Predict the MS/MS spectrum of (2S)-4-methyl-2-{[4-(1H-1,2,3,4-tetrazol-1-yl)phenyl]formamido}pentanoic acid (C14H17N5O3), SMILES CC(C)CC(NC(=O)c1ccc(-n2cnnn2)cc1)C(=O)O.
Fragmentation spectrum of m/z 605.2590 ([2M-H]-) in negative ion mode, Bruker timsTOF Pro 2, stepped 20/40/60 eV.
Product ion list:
      m/e       int       ion
 117.0462        27
 160.0516         4
 172.0518         3
 186.0671         5
 230.1311        23
 258.1360        15 C13H16N5O-
 302.1268       100 C14H16N5O3-
CCS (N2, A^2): 244.2
